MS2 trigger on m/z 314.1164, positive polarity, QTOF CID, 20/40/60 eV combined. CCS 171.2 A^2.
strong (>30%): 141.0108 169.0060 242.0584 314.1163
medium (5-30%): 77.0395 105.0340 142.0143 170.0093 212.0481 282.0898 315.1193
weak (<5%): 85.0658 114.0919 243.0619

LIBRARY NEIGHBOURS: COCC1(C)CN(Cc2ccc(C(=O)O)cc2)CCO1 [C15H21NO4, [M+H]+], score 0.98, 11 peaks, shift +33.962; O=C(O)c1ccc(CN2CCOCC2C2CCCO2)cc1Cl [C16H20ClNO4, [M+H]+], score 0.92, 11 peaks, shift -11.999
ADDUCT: [M+H]+
FORMULA: C15H20ClNO4
FRAGMENTS: 282.0898 C14H17ClNO3+, 242.0584 C11H13ClNO3+, 212.0481 C10H11ClNO2+, 169.0060 C8H6ClO2+, 141.0108 C7H6ClO+, 105.0340 C7H5O+, 77.0395 C6H5+
SMILES: COCC1(C)CN(Cc2ccc(C(=O)O)c(Cl)c2)CCO1
